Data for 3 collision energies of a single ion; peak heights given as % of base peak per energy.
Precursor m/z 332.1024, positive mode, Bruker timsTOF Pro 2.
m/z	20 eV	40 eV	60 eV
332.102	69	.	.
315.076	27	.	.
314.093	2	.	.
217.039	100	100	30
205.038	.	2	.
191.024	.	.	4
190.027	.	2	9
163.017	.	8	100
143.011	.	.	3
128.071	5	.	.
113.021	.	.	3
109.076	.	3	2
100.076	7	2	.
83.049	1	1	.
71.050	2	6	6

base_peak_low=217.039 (C9H5F4N2+); base_peak_high=163.017 (C7H3F4+)
Adduct: [M+H]+
Fragments: 315.076 C14H11F4N2O2+, 217.039 C9H5F4N2+, 163.017 C7H3F4+
Formula: C14H13F4N3O2
Smiles: NCC1CCOC1c1nc(-c2cc(F)ccc2C(F)(F)F)no1
Name: 1-[(2S,3S)-2-{3-[5-fluoro-2-(trifluoromethyl)phenyl]-1,2,4-oxadiazol-5-yl}oxolan-3-yl]methanamine
